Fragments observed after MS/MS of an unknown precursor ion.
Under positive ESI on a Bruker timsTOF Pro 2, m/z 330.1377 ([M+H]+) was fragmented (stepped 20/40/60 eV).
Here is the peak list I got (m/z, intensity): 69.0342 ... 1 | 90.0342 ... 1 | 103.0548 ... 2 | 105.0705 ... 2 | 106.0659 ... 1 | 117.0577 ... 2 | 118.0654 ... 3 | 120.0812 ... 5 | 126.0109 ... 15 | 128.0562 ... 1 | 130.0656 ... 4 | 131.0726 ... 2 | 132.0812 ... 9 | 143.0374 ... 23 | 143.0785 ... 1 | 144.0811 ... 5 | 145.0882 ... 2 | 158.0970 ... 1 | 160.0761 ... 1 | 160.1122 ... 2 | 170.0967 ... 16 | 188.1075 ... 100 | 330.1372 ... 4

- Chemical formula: C18H20ClN3O
- Which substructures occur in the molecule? lactam, secondary amine, benzene ring, pyridine, aryl chloride
- Inferred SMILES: c1ccc(N2CCCC2=O)cc1C(C)NCc1ccc(Cl)cn1
